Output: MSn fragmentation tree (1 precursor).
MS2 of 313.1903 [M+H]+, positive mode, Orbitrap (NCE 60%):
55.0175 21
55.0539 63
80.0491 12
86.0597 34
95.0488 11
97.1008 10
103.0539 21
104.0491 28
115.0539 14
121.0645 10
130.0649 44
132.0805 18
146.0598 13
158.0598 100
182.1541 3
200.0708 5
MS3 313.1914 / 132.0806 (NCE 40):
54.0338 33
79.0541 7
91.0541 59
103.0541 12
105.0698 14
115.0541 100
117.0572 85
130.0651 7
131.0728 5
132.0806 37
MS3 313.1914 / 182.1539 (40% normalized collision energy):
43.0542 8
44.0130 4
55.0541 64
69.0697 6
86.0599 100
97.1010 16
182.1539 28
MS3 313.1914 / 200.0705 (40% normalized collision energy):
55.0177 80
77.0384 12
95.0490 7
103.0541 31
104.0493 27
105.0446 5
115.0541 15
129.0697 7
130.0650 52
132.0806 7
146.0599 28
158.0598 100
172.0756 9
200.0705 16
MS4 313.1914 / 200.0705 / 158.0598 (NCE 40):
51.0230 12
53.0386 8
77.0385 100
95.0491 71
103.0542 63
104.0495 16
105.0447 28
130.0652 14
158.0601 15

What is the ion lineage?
C19H25N2O2+, minus C10H15NO2 gives C9H10N+
C19H25N2O2+, minus C7H15N gives C12H10NO2+, minus C2H2O gives C10H8NO+
{"formula": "C19H24N2O2", "smiles": "O=C(CCc1conc1-c1ccccc1)NCC1CCCCC1", "name": "N-(CYCLOHEXYLMETHYL)-3-(3-PHENYL-1,2-OXAZOL-4-YL)PROPANAMIDE"}
